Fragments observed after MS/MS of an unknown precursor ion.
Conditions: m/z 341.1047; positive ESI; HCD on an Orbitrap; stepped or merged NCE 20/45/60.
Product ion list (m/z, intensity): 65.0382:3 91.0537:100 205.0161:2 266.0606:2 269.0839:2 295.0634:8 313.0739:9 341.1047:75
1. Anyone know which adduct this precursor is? [M+H]+
2. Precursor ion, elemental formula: C19H18ClN2O2+
3. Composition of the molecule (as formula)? C19H17ClN2O2
4. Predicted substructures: ester, aniline nitrogen, benzene ring, pyridine, aryl chloride
5. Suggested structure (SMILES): CCOC(=O)c1cnc2c(Cl)cccc2c1NCc1ccccc1
